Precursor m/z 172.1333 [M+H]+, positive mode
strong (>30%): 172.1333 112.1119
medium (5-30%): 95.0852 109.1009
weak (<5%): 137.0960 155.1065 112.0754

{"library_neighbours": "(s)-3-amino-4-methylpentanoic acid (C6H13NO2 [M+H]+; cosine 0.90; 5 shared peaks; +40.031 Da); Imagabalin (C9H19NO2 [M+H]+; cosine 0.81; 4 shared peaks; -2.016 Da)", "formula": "C9H17NO2", "fragments": "137.0960 C9H13O+, 112.1119 C7H14N+, 109.1009 C8H13+, 95.0852 C7H11+", "smiles": "CC1(C)CCC(C)(CC(=O)O)N1", "instrument": "Orbitrap ID-X", "collision_energy": "20% (normalized)"}
